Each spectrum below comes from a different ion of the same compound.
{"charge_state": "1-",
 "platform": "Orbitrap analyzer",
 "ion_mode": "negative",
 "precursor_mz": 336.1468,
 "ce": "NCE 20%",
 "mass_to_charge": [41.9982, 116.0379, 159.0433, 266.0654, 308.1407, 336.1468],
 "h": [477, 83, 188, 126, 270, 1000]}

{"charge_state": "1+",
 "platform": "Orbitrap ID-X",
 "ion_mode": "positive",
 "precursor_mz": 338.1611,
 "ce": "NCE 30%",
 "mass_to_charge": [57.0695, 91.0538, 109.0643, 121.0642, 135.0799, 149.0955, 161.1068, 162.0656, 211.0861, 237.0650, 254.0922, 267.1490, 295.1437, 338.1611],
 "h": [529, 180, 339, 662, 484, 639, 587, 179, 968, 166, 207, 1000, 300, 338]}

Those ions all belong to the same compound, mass 337.1541 from 336.1468 as [M-H]-; 337.1538 from 338.1611 as [M+H]+.
{"formula": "C18H19N5O2", "fragments": "from the [M-H]- precursor, 41.9982 CNO-", "smiles": "CC(C)(C)c1ccc(Oc2nnnn2-c2ccc(C(N)=O)cc2)cc1", "name": "4-[5-(4-tert-butylphenoxy)-1H-tetraazol-1-yl]benzamide"}
